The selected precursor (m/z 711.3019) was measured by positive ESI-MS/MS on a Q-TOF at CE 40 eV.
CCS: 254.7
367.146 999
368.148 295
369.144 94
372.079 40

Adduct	[2M+Na]+
Formula	C19H24N2O2S
Precursor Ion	C38H48N4NaO4S2+
